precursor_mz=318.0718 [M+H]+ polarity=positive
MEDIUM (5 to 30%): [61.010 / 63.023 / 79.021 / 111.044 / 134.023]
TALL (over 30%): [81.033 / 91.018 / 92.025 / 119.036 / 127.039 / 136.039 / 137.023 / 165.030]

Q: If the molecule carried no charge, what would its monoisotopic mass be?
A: 317.0648
Q: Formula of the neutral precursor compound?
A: C14H11N3O6
Q: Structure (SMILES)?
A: O=C(NN=Cc1ccc(O)c([N+](=O)[O-])c1)c1cc(O)cc(O)c1
Q: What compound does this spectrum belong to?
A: Neuraminidase-IN-1
Q: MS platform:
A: Orbitrap ID-X
Q: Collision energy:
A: NCE 60%
